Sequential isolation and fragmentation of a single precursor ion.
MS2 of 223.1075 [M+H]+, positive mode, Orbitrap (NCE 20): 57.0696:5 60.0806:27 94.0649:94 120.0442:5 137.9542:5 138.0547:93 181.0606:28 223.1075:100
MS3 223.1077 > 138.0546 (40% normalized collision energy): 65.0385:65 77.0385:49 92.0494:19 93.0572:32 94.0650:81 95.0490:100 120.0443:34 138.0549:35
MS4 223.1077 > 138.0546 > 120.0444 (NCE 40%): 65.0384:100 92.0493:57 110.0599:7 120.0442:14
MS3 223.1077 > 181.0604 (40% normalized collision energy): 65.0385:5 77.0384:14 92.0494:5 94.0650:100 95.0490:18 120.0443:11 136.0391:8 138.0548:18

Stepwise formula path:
C11H15N2O3+ -(C4H7NO)-> C7H8NO2+ -(H2O)-> C7H6NO+
C11H15N2O3+ -(C3H6)-> C8H9N2O3+
1. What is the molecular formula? C11H14N2O3
2. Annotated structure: c1(C(=O)O)ccc(NC(=O)NC(C)C)cc1
